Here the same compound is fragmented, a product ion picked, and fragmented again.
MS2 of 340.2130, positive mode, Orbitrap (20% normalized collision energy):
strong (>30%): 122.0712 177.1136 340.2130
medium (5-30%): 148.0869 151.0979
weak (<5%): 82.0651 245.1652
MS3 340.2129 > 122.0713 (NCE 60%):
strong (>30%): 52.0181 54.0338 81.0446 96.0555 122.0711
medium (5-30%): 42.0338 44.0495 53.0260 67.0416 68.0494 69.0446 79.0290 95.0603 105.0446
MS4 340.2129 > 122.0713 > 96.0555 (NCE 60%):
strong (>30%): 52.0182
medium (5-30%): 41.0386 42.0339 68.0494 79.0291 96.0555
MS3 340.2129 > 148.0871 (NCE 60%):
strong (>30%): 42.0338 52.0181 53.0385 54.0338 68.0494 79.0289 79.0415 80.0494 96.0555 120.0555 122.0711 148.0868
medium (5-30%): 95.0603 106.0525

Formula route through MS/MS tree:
C19H26N5O+ -(C13H18N2O)-> C6H8N3+ -(C2H2)-> C4H6N3+
C19H26N5O+ -(C11H16N2O)-> C8H10N3+
Adduct	[M+H]+
Formula	C19H25N5O
Smiles	Cc1cc(C)c(NC(=O)CN2CCN(c3cccnn3)CC2)c(C)c1
